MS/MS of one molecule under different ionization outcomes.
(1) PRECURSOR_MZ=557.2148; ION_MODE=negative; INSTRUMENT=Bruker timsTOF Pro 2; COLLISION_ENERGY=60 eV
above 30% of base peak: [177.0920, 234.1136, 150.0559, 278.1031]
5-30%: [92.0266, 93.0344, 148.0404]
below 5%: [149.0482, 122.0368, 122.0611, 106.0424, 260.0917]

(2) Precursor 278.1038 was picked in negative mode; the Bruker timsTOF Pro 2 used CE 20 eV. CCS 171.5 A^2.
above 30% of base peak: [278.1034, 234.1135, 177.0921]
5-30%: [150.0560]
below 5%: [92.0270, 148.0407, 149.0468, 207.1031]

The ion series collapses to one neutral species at 279.1110 from 557.2148 as [2M-H]-, 279.1111 from 278.1038 as [M-H]-.
FORMULA	C14H17NO5
FRAGMENTS	from the [2M-H]- precursor, 278.1031 C14H16NO5-; 234.1136 C13H16NO3-; 177.0920 C11H13O2-; 150.0559 C8H8NO2-; 92.0266 C6H4O-
SMILES	O=C(O)CNC(=O)c1cccc(OCC2CCCO2)c1
NAME	2-({3-[(oxolan-2-yl)methoxy]phenyl}formamido)acetic acid
